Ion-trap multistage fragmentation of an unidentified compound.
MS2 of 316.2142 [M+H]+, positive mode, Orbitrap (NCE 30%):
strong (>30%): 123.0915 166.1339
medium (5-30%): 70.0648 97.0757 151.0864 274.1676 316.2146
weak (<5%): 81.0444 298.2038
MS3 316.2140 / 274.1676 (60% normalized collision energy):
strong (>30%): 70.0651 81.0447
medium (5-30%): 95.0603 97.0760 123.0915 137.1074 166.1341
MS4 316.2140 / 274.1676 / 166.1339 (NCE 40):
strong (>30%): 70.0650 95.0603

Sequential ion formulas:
C17H26N5O+, minus C3H6 gives C14H20N5O+, minus C5H4N2O gives C9H16N3+
Formula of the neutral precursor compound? C17H25N5O. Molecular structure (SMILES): CC(C)n1ccc(CC(=O)N2CCCC(c3ccnn3C)C2)n1.
